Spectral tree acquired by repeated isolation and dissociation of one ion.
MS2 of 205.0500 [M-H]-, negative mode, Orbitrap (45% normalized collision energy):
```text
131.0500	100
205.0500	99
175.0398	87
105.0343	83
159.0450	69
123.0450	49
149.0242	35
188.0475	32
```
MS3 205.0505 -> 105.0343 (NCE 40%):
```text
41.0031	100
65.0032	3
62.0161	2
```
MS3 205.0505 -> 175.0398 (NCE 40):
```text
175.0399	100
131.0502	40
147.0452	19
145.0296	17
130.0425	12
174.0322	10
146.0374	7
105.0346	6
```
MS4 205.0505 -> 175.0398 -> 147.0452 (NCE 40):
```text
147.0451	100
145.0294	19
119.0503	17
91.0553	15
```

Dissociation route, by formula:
C11H9O4- -(CH2O)-> C10H7O3- -(CO)-> C9H7O2-
formula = C11H10O4
class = Isocoumarins and derivatives
name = 7-Hydroxy-3-(hydroxymethyl)-5-methylisochromen-1-one
smiles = Cc1cc(O)cc2c(=O)oc(CO)cc12
